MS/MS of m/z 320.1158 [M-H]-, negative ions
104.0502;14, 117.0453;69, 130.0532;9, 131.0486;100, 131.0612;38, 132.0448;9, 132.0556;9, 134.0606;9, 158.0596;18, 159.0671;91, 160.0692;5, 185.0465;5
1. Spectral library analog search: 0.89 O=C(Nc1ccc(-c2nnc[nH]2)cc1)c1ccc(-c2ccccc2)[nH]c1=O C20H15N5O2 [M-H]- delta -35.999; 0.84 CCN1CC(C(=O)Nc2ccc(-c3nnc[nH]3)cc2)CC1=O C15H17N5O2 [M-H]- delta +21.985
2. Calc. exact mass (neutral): 321.1226
3. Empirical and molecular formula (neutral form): C17H15N5O2
4. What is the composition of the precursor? C17H14N5O2-
5. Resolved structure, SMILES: c12[nH]c(=O)c(C(=O)Nc3ccc(-c4nnc[nH]4)cc3)cc1CCC2
6. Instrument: Bruker timsTOF Pro 2
7. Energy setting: 60 eV
8. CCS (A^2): 181.0
